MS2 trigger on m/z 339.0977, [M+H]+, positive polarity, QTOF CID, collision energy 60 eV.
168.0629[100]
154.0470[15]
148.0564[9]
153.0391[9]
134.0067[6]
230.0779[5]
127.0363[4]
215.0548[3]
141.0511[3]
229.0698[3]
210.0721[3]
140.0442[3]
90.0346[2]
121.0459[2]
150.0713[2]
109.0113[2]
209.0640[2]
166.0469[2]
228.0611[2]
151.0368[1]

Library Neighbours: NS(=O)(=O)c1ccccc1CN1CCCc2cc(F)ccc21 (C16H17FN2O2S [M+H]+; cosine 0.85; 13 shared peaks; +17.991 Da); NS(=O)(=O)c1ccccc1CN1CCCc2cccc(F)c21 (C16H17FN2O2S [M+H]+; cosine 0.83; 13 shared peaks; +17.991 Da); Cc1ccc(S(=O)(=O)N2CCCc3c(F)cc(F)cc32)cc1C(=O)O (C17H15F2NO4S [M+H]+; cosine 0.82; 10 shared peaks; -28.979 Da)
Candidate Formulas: C10H16ClFN6O4 (-0.4 ppm), C16H16F2N2O2S (+1.1 ppm), C21H13F3O (-4.2 ppm); 99 CHNOPSFCl formulas within 10 ppm
Formula: C16H16F2N2O2S
Fragments: 230.0779 C14H10F2N+; 168.0629 C9H8F2N+; 154.0470 C8H6F2N+; 141.0511 C8H7F2+; 127.0363 C7H5F2+
Smiles: c12cc(F)c(F)cc1CCCN2Cc1ccccc1S(N)(=O)=O
